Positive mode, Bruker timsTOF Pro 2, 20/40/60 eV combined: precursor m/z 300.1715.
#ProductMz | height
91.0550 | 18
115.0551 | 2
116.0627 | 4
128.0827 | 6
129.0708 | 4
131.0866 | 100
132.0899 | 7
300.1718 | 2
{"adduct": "[M+H]+", "formula": "C17H21N3O2", "smiles": "Cc1noc(C(C)NC(=O)CC2CCCc3ccccc32)n1"}
